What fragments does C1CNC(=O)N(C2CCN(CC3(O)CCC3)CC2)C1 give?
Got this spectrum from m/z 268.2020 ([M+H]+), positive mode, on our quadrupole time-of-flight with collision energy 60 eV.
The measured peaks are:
- strong, 30-100%: 139.087
- medium, 5-30%: 67.055, 82.066, 84.081, 94.066, 96.082, 101.071, 122.097
